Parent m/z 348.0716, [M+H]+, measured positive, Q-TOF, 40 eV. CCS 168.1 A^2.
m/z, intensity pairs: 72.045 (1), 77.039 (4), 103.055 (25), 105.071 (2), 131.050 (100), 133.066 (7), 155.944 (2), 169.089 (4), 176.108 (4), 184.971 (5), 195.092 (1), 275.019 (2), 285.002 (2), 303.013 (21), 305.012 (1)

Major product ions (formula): 303.013 C14H12BrN2O+, 131.050 C9H7O+, 103.055 C8H7+. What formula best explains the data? C16H18BrN3O. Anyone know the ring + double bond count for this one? 9. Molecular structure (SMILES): n1cccc(Br)c1NCCc1cccc(C(=O)N(C)C)c1.
